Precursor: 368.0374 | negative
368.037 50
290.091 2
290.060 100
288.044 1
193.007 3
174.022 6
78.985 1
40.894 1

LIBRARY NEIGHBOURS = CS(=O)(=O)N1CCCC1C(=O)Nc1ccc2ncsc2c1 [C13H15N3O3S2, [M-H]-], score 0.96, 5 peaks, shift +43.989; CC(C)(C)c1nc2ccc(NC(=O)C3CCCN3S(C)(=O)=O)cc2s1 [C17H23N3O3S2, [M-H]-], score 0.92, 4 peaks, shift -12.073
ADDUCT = [M-H]-
FORMULA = C14H15N3O5S2
FRAGMENTS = 290.060 C13H12N3O3S-; 193.007 C8H5N2O2S-; 174.022 C6H8NO3S-
RDBE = 9
GROUPS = amide; sulfonamide; benzene ring; pyrrolidine; thiazole
SMILES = c12cc3nc(NC(=O)C4CCCN4S(C)(=O)=O)sc3cc1OCO2
INSTRUMENT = Orbitrap ID-X
COLLISION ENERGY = 20% (normalized)
